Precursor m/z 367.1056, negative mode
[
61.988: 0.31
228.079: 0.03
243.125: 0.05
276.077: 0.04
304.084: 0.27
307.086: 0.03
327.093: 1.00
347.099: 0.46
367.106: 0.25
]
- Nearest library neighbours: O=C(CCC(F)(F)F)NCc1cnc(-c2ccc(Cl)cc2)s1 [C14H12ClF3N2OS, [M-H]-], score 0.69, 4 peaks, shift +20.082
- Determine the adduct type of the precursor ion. [M-H]-
- So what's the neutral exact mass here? 368.1130
- Formula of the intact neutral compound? C13H19F3N4O3S
- Unsaturation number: 5
- Top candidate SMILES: Cc1nn(CC(F)(F)F)cc1C(=O)N1CCCC(CS(N)(=O)=O)C1
- Instrument: Orbitrap ID-X
- Energy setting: NCE 20%
